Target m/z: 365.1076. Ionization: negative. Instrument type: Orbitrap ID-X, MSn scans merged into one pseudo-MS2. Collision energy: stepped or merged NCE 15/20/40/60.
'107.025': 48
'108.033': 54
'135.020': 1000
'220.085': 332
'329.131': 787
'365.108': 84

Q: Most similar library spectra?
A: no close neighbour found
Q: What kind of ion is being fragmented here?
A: [M+Cl]-
Q: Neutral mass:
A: 330.1380
Q: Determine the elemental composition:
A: C18H19FN2O3
Q: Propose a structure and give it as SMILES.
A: O=C(Nc1ccc(=O)n(Cc2cccc(F)c2)c1)C1CCCOC1
